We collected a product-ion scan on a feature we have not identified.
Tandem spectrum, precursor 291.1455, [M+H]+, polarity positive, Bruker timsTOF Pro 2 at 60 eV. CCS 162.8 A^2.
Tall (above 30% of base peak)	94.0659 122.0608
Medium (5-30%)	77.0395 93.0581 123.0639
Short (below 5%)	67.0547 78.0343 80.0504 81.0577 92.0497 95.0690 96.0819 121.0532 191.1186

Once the [M+H]+ adduct is accounted for, M = 291.1455 - 1.0073 = 290.1382 Da.
Even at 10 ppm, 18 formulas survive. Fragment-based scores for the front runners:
C14H18N4O3 +1.1 ppm, 98%
C12H20F2N4S +1.9 ppm, 97%
C11H19FN4O4 -2.8 ppm, 98%
C8H19N8O2P +4.7 ppm, 98%
Tied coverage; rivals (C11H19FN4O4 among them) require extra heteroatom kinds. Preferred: C14H18N4O3, +1.1 ppm, RDBE 8.
My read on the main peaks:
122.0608 C7H8NO+, loss of C7H11N3O2
96.0819 C6H10N+, loss of C8H9N3O3
94.0659 C6H8N+, loss of C8H11N3O3
93.0581 C6H7N+, loss of C8H12N3O3
80.0504 C5H6N+, loss of C9H13N3O3
78.0343 C5H4N+, loss of C9H15N3O3
77.0395 C6H5+, loss of C8H14N4O3
The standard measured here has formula C14H18N4O3 and structure Cc1cc(C)c(C(=O)NC2COCC2Oc2cn[nH]c2)[nH]1.
